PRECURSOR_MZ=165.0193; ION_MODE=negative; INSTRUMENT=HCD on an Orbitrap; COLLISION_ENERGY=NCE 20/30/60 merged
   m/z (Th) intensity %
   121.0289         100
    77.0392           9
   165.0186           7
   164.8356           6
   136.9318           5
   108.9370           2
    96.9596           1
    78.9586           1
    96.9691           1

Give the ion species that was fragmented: [M-H]-. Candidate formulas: C8H6O4 (-0.2 ppm), C6H8F2OS (+1.1 ppm). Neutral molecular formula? C8H6O4. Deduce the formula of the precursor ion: C8H5O4-. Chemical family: Benzene and substituted derivatives / Benzoic acids and derivatives. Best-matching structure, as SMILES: O=C(O)c1ccc(C(=O)O)cc1. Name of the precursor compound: Terephthalic acid.
